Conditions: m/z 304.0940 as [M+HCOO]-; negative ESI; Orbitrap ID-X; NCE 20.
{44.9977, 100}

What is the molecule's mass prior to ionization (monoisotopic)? 259.0957. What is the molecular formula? C13H13N3O3. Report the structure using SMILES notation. Cc1nnc(-c2cccc(C(=O)N3CC(O)C3)c2)o1.
